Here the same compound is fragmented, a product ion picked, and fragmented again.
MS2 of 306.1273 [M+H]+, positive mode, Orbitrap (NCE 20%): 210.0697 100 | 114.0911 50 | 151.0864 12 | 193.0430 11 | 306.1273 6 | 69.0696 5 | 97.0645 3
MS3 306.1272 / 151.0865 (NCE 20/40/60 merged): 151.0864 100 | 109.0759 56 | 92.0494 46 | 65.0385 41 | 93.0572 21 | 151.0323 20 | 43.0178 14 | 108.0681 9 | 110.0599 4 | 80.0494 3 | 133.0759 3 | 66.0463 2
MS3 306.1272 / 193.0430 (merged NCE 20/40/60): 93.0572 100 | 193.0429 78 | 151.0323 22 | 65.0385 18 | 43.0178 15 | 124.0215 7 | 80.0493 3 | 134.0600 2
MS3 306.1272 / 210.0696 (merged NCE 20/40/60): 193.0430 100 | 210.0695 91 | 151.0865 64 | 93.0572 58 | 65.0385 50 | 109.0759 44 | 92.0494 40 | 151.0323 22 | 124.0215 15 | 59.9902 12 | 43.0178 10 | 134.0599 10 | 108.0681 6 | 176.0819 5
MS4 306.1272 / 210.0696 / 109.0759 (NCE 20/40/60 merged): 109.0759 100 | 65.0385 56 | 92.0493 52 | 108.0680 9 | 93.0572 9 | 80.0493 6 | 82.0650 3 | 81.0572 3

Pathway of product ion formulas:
C15H20N3O2S+, minus C7H9NOS gives C8H11N2O+
C15H20N3O2S+, minus C6H11NO gives C9H9N2OS+
C15H20N3O2S+, minus C6H8O gives C9H12N3OS+, minus C3H3NOS gives C6H9N2+
Elemental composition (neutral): C15H19N3O2S
Predicted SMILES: CC(=O)Nc1ccc(NC(=S)NC(=O)C2CCCC2)cc1
Name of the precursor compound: N-{[4-(acetylamino)phenyl]carbamothioyl}cyclopentanecarboxamide
